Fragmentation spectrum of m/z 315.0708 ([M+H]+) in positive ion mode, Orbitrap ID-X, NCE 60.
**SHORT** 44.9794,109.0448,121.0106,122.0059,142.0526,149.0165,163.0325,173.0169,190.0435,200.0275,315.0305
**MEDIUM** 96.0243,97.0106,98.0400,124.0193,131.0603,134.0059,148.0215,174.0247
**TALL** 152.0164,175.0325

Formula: C15H11FN4OS
Smiles: O=C(NCc1nccnc1-c1cccs1)c1ccncc1F
